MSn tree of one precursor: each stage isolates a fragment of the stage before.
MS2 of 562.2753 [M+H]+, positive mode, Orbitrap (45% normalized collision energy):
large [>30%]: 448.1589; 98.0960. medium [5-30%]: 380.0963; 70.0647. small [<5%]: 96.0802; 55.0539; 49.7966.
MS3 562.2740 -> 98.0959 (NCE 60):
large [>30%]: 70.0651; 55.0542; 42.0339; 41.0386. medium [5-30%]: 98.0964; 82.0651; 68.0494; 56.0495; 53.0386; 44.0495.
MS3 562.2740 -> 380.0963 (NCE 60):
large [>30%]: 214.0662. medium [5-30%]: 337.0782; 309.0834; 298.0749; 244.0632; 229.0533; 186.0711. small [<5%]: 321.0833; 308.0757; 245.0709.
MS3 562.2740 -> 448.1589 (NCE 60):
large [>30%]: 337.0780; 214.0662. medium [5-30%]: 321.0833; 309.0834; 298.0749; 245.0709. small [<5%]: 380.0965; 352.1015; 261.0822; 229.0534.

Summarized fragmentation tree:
C27H35F3N7O3+ -(C21H23F3N6O3)-> C6H12N+
C27H35F3N7O3+ -(C11H22N2)-> C16H13F3N5O3+
C27H35F3N7O3+ -(C6H14N2)-> C21H21F3N5O3+
- State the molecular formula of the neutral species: C27H34F3N7O3
- Suggested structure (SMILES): COc1cc(C(=O)NC2CCN(C)CC2)c(F)cc1Nc1ncc2c(n1)N(C1CCCC1)CC(F)(F)C(=O)N2C
